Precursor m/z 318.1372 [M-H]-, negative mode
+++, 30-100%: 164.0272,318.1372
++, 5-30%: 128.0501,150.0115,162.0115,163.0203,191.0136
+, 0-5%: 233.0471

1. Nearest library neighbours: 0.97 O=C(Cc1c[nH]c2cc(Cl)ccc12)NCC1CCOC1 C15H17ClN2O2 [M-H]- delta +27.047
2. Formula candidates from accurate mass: C7H20ClF2N9O (-0.8 ppm), C16H22N3O2P (-1.5 ppm), C17H22ClN3O (-2.1 ppm); 33 CHNOPSFCl formulas within 10 ppm
3. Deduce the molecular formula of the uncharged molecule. C17H22ClN3O
4. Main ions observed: 191.0136 C10H6ClNO-; 164.0272 C9H7ClN-; 162.0115 C9H5ClN-; 150.0115 C8H5ClN-; 128.0501 C9H6N-
5. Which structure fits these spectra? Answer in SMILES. CN(C)C1CCCC1NC(=O)Cc1c[nH]c2ccc(Cl)cc12
6. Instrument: Bruker timsTOF Pro 2
7. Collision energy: 40 eV
8. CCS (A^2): 187.8
